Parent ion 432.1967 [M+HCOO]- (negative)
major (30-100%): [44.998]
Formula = C21H29N3O2S
Class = Anisoles
Smiles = COc1ccc(CCNC(=O)NCC2CCN(Cc3ccsc3)CC2)cc1
Instrument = Orbitrap ID-X
Collision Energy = 15% (normalized)
